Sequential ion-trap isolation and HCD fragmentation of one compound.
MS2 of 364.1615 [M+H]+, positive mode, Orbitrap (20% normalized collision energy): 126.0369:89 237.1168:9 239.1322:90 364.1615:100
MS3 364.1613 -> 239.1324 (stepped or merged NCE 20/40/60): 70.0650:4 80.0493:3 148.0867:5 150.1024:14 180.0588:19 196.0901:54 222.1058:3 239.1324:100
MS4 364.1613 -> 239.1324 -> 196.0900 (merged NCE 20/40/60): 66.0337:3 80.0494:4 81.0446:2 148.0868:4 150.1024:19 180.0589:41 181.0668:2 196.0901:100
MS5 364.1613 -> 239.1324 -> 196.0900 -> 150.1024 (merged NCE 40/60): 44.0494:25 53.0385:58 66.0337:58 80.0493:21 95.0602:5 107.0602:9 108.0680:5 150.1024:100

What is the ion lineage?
C17H26N5S2+ -(C6H7NS)-> C11H19N4S+ -(C2H5N)-> C9H14N3S+ -(CH2S)-> C8H12N3+
formula	C17H25N5S2
smiles	CSc1nc(C)c(C)c(N2CCN(Cc3sc(C)nc3C)CC2)n1
name	4-{4-[(2,4-dimethyl-1,3-thiazol-5-yl)methyl]piperazin-1-yl}-5,6-dimethyl-2-(methylsulfanyl)pyrimidine
